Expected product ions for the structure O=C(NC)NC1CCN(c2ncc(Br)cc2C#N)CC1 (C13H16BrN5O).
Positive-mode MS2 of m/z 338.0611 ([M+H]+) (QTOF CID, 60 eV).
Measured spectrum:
{"mz_array": [104.0376,155.9451,157.0641,168.0691,180.9403,182.9560,209.9666,235.9828], "intensity_array": [13,83,21,20,73,80,100,44], "ion": ["C6H4N2+","C5H3BrN+","","C11H8N2+","C6H2BrN2+","C6H4BrN2+","C7H5BrN3+","C9H7BrN3+"]}
Collision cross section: 166.2
